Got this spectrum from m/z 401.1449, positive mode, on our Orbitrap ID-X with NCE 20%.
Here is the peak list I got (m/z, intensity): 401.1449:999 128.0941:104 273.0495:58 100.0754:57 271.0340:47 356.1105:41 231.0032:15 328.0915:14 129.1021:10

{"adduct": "[M+H]+", "candidate_formulas": "C22H25ClN2OS (0.0 ppm), C11H21F5N4O6 (-1.3 ppm), C13H25ClF4N2O5 (-3.0 ppm), C23H26ClO2P (+4.3 ppm); 79 CHNOPSFCl formulas within 5 ppm", "formula": "C22H25ClN2OS", "fragments": "356.1105 C20H21ClN2S+, 273.0495 C16H14ClS+, 271.0340 C16H12ClS+, 128.0941 C6H12N2O+, 100.0754 C5H10NO+", "smiles": "OCCN1CCN(CCC=C2c3ccccc3Sc3ccc(Cl)cc32)CC1", "name": "Zuclopenthixol"}
